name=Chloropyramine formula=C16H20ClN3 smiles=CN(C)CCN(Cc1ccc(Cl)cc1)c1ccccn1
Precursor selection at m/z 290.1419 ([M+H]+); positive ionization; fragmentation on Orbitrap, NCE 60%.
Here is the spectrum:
(72.0804, 5)
(89.0382, 3)
(119.0600, 44)
(120.0678, 14)
(125.0148, 100)
